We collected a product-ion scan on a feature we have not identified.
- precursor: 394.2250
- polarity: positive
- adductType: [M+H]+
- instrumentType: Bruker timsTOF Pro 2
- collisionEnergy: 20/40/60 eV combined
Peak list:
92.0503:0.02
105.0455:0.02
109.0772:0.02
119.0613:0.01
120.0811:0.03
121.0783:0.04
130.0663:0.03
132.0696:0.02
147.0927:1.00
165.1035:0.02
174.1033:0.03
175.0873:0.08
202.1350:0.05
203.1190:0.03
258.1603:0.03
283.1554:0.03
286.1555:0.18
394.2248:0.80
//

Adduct [M+H]+ -> M = 394.2250 - 1.0073 = 393.2177 Da
Taking C22H27N5O2 from the 46 candidates at 10 ppm (+3.2 ppm error, RDBE 12).
How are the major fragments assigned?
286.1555 C16H20N3O2+, loss of C6H8N2
202.1350 C12H16N3+, loss of C10H12N2O2
175.0873 C10H11N2O+, loss of C12H17N3O
174.1033 C10H12N3+, loss of C12H16N2O2
147.0927 C9H11N2+, loss of C13H17N3O2
121.0783 C7H9N2+, loss of C15H19N3O2
Bond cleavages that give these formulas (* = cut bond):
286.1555 *C(=O)C1CCCN(C(=O)c2cc(N3CCCC3)ccn2)C1
175.0873 *C(=O)c1cc(N2CCCC2)ccn1
147.0927 *c1cc(N2CCCC2)ccn1
The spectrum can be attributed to N-(6-methylpyridin-2-yl)-1-[4-(pyrrolidin-1-yl)pyridine-2-carbonyl]piperidine-3-carboxamide, C22H27N5O2, Cc1cccc(NC(=O)C2CCCN(C(=O)c3cc(N4CCCC4)ccn3)C2)n1.
